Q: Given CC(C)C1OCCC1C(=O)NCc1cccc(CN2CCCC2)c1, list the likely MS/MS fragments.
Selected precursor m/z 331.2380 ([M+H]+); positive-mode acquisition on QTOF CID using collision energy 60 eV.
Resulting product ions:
No.	m/z (Th)	RelativeIntensity	annotation
1	77.0393	23	C6H5+
2	79.0550	20	C6H7+
3	91.0548	4	C7H7+
4	93.0704	2	C7H9+
5	103.0549	20	C8H7+
6	105.0705	100	C8H9+
7	120.0812	11	C8H10N+
Ion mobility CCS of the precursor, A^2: 173.7
